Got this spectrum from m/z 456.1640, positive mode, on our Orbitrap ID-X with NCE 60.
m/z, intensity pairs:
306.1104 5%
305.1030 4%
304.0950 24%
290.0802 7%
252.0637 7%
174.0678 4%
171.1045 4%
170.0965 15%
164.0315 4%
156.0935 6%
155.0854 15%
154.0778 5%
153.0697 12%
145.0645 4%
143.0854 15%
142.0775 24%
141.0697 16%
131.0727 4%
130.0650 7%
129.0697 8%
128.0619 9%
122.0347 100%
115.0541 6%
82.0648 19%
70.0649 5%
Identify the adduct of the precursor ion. [M+H]+. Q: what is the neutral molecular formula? C23H20F3N5O2. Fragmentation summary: 304.0950 C17H13F3NO+; 122.0347 C5H4N3O+; 82.0648 C5H8N+. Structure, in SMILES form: c1ccc(Oc2ccc(C(F)(F)F)cn2)cc1C=C1CCN(C(=O)Nc2cccnn2)CC1.
